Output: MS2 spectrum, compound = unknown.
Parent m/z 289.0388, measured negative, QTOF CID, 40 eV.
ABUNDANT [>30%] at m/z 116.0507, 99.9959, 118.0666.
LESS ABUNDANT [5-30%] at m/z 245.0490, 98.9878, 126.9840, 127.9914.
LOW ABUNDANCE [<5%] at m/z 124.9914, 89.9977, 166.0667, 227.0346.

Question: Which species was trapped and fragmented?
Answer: [M-H]-
Question: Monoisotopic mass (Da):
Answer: 290.0458
Question: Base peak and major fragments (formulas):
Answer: 245.0490 C13H10ClN2O-, 118.0666 C8H8N-, 116.0507 C8H6N-, 99.9959 C4H3ClN-, 98.9878 C4H2ClN-
Question: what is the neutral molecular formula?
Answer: C14H11ClN2O3
Question: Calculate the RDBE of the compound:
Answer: 10
Question: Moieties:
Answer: carboxylic acid; amide; benzene ring; aryl chloride
Question: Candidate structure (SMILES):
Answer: O=C(O)C1CN(C(=O)c2cc(Cl)c[nH]2)c2ccccc21
